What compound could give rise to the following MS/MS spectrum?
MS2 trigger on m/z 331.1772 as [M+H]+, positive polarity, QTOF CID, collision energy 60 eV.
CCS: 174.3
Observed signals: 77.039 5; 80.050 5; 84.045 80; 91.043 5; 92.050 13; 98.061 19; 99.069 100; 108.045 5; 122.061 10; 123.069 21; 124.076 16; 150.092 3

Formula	C17H22N4O3
Groups	methoxy, tertiary amine, pyridine, morpholine
Smiles	COc1cccc(CN2CCOC(C)C2c2nc(C3CC3)no2)n1
